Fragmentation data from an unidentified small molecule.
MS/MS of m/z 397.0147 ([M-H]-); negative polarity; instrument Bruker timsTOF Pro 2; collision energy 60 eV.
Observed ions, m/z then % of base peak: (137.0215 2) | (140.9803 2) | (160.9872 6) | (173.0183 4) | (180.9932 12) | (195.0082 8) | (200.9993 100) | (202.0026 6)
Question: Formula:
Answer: C16H10ClF3N4OS
Question: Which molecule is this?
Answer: 5-chloro-2-methyl-N-{4-[2-(trifluoromethyl)phenyl]-1,3-thiazol-2-yl}pyrimidine-4-carboxamide
Question: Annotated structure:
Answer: Cc1ncc(Cl)c(C(=O)Nc2nc(-c3ccccc3C(F)(F)F)cs2)n1
